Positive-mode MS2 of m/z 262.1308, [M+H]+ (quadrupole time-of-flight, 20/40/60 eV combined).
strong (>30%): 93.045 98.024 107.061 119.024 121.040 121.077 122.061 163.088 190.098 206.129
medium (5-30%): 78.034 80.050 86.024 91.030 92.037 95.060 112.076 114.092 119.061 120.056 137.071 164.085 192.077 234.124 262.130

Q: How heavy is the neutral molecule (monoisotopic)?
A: 261.1226
Q: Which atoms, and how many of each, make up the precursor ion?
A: C12H16N5O2+
Q: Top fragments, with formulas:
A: 122.061 C7H8NO+; 98.024 C4H4NO2+; 86.024 C3H4NO2+
Q: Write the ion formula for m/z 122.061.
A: C7H8NO+
Q: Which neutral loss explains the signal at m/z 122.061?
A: C5H8N4O
Q: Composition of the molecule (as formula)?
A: C12H15N5O2
Q: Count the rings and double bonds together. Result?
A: 8
Q: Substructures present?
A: amide; pyridine; morpholine
Q: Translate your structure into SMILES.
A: CCC1CN(C(=O)c2ccc3nnnn3c2)CCO1
